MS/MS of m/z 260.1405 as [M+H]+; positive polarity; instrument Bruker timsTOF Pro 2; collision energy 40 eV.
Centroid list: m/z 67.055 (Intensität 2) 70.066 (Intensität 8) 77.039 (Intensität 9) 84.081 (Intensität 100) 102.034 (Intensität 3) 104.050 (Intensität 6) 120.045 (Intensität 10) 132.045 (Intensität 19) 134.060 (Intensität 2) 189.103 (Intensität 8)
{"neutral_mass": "259.1321", "candidate_formulas": "C14H17N3O2 (+4.4 ppm), C11H21ClF3N (+6.8 ppm), C9H18ClN7 (+7.7 ppm); 13 CHNOPSFCl formulas within 10 ppm", "formula": "C14H17N3O2", "fragments": "132.045 C8H6NO+; 120.045 C7H6NO+; 84.081 C5H10N+", "smiles": "CC(NC1CC1)C(=O)NCc1noc2ccccc12"}
